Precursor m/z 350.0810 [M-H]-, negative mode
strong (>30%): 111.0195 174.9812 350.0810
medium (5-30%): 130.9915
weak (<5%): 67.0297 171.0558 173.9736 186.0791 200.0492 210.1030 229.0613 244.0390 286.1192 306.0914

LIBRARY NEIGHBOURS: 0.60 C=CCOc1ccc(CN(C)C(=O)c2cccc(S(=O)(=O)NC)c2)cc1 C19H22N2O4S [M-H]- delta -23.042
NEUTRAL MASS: 351.0889
FORMULA: C15H17N3O5S
FRAGMENTS: 174.9812 C4H3N2O4S-, 130.9915 C3H3N2O2S-, 111.0195 C4H3N2O2-, 67.0297 C3H3N2-
GROUPS: carboxylic acid; methoxy; sulfonamide; benzene ring; pyrazole
SMILES: COc1ccccc1CN(C1CC1)S(=O)(=O)c1[nH]ncc1C(=O)O
INSTRUMENT: Orbitrap ID-X
COLLISION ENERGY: NCE 20
